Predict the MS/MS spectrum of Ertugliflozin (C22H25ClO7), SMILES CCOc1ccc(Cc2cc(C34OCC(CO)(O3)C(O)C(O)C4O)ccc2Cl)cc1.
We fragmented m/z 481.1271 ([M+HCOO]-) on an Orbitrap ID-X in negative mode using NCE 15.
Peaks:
| # | m/z (Th) | intensity | annotation |
| ---: | ---: | ---: | ---: |
| 1 | 44.998 | 1000 |  |
| 2 | 303.078 | 242 | C17H16ClO3- |
| 3 | 435.120 | 930 | C22H24ClO7- |
| 4 | 481.128 | 143 |  |
